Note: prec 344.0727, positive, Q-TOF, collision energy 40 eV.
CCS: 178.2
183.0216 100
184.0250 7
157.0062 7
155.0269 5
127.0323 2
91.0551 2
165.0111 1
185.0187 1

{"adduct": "[M+H]+", "candidate_formulas": "C15H18ClNO4S (+2.7 ppm), C8H15ClFN7O3S (+7.2 ppm), C14H7F2N7O2 (+7.3 ppm), C6H17ClF3N7S2 (+7.8 ppm), C11H14FN7OS2 (-9.1 ppm); 98 CHNOPSFCl formulas within 10 ppm", "formula": "C15H18ClNO4S", "fragments": "183.0216 C9H8ClO2+; 157.0062 C7H6ClO2+; 155.0269 C8H8ClO+", "smiles": "c1(CN2CC3CS(=O)(=O)CC3C2)cc2c(cc1Cl)OCCO2"}
